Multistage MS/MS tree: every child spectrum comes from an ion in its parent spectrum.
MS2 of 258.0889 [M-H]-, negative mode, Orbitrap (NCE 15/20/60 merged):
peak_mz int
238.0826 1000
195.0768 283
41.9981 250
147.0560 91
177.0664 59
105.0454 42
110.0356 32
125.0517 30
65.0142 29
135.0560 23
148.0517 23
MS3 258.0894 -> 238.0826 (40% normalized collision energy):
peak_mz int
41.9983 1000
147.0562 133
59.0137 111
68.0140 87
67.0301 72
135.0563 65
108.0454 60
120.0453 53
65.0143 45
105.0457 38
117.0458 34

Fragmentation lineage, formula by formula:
C10H13FN3O4- -(FH)-> C10H12N3O4-
Empirical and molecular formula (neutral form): C10H14FN3O4. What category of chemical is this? Nucleosides, nucleotides, and analogues > Pyrimidine nucleosides > Pyrimidine 2-deoxyribonucleosides. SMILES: CC1(F)C(O)C(CO)OC1n1ccc(N)nc1=O.
